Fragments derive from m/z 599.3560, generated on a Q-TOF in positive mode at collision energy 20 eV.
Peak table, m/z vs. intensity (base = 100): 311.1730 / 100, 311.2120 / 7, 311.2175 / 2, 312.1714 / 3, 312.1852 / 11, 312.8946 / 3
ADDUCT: [2M+Na]+
NEUTRAL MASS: 288.1838
FORMULA: C17H24N2O2
FRAGMENTS: 311.1730 C17H24N2NaO2+
